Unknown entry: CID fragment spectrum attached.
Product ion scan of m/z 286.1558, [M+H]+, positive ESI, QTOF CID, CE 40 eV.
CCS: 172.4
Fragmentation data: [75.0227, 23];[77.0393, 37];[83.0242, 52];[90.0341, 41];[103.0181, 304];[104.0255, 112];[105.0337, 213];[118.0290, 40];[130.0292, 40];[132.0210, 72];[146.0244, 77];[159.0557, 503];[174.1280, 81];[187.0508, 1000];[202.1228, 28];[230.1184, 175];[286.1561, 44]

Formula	C16H19N3O2
Smiles	Cc1noc(-c2ccc(C(=O)N3CCCCCC3)cc2)n1
Name	1-[4-(3-methyl-1,2,4-oxadiazol-5-yl)benzoyl]azepane
